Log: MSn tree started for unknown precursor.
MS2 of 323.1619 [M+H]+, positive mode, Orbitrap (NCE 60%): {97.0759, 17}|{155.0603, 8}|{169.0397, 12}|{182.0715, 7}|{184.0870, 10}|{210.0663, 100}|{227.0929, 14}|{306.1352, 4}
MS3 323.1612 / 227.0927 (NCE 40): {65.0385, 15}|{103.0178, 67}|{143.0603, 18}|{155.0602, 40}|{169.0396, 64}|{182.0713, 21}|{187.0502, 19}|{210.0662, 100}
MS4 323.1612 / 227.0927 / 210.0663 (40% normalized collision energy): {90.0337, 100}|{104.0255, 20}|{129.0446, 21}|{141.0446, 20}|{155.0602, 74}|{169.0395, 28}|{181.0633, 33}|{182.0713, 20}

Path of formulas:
C17H19N6O+, minus C5H8N2 gives C12H11N4O+, minus H3N gives C12H8N3O+
Question: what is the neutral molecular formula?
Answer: C17H18N6O
Question: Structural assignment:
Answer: c1cc(C(N)=O)ccc1Nc1cc(C)nc(-n2nc(C)cc2C)n1
